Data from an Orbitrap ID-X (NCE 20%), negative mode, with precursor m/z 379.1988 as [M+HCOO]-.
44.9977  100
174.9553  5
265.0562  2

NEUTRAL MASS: 334.2005
CANDIDATE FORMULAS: C17H26N4O3 (+0.3 ppm), C15H28F2N4S (+1.0 ppm), C15H31N2O4P (-4.6 ppm); 11 CHNOPSFCl formulas within 5 ppm
FORMULA: C17H26N4O3
SMILES: O=C(c1cn(C2CCC2O)nn1)N1CCC(OC2CCCC2)CC1
